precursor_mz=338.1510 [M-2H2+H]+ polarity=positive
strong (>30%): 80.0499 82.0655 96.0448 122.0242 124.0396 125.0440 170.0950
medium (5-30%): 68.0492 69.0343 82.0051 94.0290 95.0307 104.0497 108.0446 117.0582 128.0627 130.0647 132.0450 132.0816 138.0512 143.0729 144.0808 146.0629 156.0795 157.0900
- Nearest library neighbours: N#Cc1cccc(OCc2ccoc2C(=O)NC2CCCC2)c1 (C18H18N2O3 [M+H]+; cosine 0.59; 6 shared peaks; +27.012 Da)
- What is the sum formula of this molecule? C19H23N3O3
- Main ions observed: 124.0396 C6H6NO2+, 122.0242 C6H4NO2+, 82.0655 C5H8N+
- Compute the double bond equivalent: 10
- What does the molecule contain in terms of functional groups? amide; imide; urea; benzene ring
- Connectivity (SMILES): O=C1CCN(CC(=O)NC2C3CCC2Cc2ccccc2C3)C(=O)N1
- MS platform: Bruker timsTOF Pro 2
- Energy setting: 60 eV
- CCS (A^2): 183.4
